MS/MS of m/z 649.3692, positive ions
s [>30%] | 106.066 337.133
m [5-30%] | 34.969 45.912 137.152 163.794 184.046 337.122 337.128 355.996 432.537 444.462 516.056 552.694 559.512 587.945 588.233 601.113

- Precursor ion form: [2M+Na]+
- Give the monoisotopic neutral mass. 313.1903
- Composition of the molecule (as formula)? C17H23N5O
- What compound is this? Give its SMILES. Cc1ncccc1CN1CC(C(N)=O)C(c2cnn(C)c2C)C1
- Which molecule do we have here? (3R,4S)-4-(1,5-dimethyl-1H-pyrazol-4-yl)-1-[(2-methylpyridin-3-yl)methyl]pyrrolidine-3-carboxamide
- Instrument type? Bruker timsTOF Pro 2
- Energy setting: 60 eV
- CCS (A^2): 240.4
